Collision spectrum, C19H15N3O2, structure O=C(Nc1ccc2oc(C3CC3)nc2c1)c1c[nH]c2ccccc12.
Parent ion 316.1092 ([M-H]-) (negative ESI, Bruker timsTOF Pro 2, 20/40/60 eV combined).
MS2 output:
dominant, above 30% of base peak:
316.1095 [C19H14N3O2-]; 116.0510 [C8H6N-]
intermediate, 5-30%:
173.0716 [C10H9N2O-]; 145.0406 [C8H5N2O-]; 120.0459 [C7H6NO-]
minor, below 5%:
132.0328 [C7H4N2O-]
